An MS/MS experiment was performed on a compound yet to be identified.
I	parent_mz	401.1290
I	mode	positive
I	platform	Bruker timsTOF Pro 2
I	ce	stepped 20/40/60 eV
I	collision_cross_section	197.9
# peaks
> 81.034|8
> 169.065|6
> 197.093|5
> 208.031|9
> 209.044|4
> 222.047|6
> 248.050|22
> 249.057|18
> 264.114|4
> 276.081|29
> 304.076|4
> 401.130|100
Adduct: [M+H]+
Neutral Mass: 400.1205
Precursor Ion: C19H21N4O4S+
Formula: C19H20N4O4S
Groups: amide; aniline nitrogen; benzene ring; pyrrolidine; furan; pyrimidine
Smiles: CS(=O)(=O)c1ccc2ncnc(N3CCCC3C(=O)NCc3ccco3)c2c1
